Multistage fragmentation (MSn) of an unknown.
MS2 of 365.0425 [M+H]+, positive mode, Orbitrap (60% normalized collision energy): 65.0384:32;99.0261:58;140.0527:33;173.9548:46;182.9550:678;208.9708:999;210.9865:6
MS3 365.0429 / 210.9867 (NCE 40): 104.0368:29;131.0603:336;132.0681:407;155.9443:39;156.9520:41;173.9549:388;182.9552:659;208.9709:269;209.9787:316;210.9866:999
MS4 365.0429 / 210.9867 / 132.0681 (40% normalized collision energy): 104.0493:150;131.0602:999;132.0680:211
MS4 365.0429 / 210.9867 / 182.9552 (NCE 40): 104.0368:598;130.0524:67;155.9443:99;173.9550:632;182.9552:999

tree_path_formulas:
C15H18BrN4S+, minus C7H10N2S gives C8H8BrN2+, minus Br gives C8H8N2+
C15H18BrN4S+, minus C7H10N2S gives C8H8BrN2+, minus C2H4 gives C6H4BrN2+
Best-fit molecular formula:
C15H17BrN4S
SMILES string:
Cc1nc(C)c(CCNCc2cn3ccc(Br)cc3n2)s1
